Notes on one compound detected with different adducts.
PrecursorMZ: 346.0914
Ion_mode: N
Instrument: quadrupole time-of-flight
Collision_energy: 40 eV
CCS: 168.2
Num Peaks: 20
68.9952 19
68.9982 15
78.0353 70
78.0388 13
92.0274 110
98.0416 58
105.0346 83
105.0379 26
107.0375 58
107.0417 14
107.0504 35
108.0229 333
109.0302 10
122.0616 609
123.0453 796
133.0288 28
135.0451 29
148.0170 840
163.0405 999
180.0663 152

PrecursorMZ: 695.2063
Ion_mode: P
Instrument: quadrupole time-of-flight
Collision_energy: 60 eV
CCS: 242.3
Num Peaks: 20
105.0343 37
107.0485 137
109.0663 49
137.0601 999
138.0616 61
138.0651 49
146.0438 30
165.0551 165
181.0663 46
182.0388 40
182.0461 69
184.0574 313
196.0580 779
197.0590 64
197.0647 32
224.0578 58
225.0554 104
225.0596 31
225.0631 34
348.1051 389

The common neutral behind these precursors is 347.0987 from 346.0914 as [M-H]-; 347.0995 from 695.2063 as [2M+H]+.
Question: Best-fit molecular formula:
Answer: C15H16F3NO5
Question: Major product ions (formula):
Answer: from the [2M+H]+ precursor, 348.1051 C15H17F3NO5+; 196.0580 C7H9F3NO2+; 184.0574 C6H9F3NO2+; 165.0551 C9H9O3+; 137.0601 C8H9O2+
Question: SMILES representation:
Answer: OC(=O)C1(C(F)(F)F)CCN(C(=O)COc2cccc(OC)c2)C1
Question: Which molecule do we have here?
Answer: 1-[2-(3-methoxyphenoxy)acetyl]-3-(trifluoromethyl)pyrrolidine-3-carboxylic acid
